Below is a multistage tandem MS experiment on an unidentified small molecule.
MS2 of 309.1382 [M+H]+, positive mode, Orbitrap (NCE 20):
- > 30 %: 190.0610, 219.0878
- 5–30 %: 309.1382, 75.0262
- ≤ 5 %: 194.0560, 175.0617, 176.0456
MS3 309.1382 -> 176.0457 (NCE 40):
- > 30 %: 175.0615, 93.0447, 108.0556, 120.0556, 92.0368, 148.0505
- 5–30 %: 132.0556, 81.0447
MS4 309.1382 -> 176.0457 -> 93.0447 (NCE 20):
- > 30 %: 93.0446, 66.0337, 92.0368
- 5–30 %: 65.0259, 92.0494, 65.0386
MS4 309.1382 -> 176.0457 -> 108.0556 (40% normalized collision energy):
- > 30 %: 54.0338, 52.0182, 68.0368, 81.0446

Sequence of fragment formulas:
C14H21N4O2S+ -(C6H15NS)-> C8H6N3O2+
1. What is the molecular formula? C14H20N4O2S
2. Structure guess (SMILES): COc1c(C(=O)NCCSC(C)C)cnc2c1cnn2C
